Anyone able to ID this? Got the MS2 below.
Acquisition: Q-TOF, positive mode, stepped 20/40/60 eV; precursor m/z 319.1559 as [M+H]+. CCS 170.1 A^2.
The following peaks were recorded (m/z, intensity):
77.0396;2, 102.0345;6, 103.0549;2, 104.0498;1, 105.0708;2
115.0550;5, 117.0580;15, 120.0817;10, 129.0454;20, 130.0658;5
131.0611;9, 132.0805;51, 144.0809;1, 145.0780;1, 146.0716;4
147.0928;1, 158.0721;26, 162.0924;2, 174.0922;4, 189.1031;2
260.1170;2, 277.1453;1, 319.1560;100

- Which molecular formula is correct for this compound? C19H18N4O
- State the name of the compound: N-[2-(quinoxalin-2-yl)-1,2,3,4-tetrahydroisoquinolin-5-yl]acetamide
- Connectivity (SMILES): CC(=O)Nc1cccc2c1CCN(c1cnc3ccccc3n1)C2
